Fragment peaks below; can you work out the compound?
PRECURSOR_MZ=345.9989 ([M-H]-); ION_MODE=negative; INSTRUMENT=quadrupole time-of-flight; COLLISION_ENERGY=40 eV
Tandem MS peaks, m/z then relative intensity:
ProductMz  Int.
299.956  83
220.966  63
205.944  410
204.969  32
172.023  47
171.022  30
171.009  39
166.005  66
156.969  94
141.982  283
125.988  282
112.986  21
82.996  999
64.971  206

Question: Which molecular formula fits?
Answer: C13H14ClNO4S2
Question: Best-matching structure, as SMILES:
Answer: COc1cc(S(=O)(=O)NCc2cccs2)c(OC)cc1Cl
